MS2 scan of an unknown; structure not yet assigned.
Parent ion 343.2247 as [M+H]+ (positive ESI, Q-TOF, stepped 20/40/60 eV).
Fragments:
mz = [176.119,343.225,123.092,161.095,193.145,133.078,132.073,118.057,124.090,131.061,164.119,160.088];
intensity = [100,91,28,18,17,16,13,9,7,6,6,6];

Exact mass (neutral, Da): 342.2168
Give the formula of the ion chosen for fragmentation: C18H27N6O+
Which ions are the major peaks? 193.145 C10H17N4+, 176.119 C10H14N3+, 123.092 C7H11N2+
Assignment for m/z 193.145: C10H17N4+
What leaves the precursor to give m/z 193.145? C8H10N2O
Composition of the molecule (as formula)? C18H26N6O
What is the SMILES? n1nc(N(C)C)ccc1C1CCCN1C(=O)Cc1c(C)nn(C)c1C
